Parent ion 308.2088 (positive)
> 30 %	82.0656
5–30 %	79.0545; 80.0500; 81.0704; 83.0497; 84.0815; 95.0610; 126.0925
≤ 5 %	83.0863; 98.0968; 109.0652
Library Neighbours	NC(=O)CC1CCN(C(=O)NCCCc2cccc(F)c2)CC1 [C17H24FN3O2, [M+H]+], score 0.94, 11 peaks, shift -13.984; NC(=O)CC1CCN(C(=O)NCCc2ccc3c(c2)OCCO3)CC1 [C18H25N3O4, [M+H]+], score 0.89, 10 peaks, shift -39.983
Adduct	[M+H]+
Formula	C15H25N5O2
Fragments	126.0925 C7H12NO+, 82.0656 C5H8N+, 81.0704 C6H9+
Diagnostic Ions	84.0815 = tetrahydropyridinium (piperidine type)
Smiles	Cc1[nH]ncc1CCCNC(=O)N1CCC(CC(N)=O)CC1
Instrument	Bruker timsTOF Pro 2
Collision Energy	60 eV
Ccs	165.5
